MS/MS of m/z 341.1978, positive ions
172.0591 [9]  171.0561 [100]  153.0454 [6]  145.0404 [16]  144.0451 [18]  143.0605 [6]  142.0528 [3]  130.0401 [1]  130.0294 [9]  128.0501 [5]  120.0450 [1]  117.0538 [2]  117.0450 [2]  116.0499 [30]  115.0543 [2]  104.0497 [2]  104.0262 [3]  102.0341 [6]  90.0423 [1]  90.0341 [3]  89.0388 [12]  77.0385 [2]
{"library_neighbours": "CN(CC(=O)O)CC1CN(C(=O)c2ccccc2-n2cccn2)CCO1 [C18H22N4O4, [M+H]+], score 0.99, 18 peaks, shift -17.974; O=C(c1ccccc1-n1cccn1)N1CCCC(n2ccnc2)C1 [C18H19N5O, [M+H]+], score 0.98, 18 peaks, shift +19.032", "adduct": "[M+H]+", "candidate_formulas": "C14H27F3N4S (-1.0 ppm), C19H24N4O2 (+1.8 ppm), C16H28ClF3N2 (+3.6 ppm), C15H32O6S (-4.2 ppm); 37 CHNOPSFCl formulas within 10 ppm", "formula": "C19H24N4O2", "diagnostic_ions": "77.0385 = phenyl", "smiles": "CC(C)(C)C(=O)N1CCN(C(=O)c2ccccc2-n2cccn2)CC1", "instrument": "Bruker timsTOF Pro 2", "collision_energy": "60 eV", "ccs": "175.9"}
